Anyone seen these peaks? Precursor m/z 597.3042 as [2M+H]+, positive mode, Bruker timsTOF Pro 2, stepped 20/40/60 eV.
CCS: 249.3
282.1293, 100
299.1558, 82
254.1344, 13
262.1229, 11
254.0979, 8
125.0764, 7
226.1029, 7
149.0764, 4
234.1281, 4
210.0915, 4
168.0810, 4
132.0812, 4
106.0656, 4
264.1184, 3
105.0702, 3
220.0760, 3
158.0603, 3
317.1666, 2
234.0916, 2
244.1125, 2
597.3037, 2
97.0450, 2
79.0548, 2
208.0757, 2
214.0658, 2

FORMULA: C18H19FN2O
GROUPS: amide, primary amine, benzene ring, aryl fluoride
SMILES: NCc1cccc(NC(=O)C2(c3ccc(F)cc3)CCC2)c1
